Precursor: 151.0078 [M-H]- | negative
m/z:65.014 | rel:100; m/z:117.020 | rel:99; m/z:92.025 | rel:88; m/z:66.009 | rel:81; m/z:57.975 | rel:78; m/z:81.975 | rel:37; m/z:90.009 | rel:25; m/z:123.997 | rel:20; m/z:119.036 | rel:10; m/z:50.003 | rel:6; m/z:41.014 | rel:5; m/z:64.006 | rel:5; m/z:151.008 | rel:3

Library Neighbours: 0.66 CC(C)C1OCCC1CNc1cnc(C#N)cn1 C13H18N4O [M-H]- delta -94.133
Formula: C5H4N4S
Rdbe: 6
Class: Organoheterocyclic compounds > Imidazopyrimidines > Purines and purine derivatives
Groups: thiol, imidazole, pyrimidine
Smiles: Sc1ncnc2nc[nH]c12
Name: mercaptopurine
Instrument: Orbitrap ID-X
Collision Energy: NCE 60%
